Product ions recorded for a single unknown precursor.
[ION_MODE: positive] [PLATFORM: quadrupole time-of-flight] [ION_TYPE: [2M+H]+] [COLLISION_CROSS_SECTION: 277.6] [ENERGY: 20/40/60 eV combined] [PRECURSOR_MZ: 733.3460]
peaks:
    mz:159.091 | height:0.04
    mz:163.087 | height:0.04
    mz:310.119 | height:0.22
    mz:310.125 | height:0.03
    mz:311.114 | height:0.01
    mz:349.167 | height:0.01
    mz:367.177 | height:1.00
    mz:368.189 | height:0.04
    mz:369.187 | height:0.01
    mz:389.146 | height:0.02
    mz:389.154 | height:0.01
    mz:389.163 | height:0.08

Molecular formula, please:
C20H22N4O3
Functional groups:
amide, benzene ring, pyridine, morpholine
What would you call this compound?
N-[3-(cyclopropylcarbamoyl)phenyl]-4-(morpholin-4-yl)pyridine-2-carboxamide
Connectivity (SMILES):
O=C(NC1CC1)c1cccc(NC(=O)c2cc(N3CCOCC3)ccn2)c1
